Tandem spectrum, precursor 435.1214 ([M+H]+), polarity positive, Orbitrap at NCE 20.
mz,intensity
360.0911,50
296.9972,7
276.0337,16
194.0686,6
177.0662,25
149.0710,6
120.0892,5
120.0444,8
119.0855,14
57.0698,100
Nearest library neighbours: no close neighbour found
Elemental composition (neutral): C20H22N2O7S
Fragment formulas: 360.0911 C18H18NO5S+; 177.0662 C9H9N2O2+; 57.0698 C4H9+
Is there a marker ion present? 57.0698 = butyl cation
Canonical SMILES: CC(C)(C)C(=O)Oc1ccc(S(=O)(=O)Nc2ccccc2C(=O)NCC(=O)O)cc1
What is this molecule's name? Sivelestat
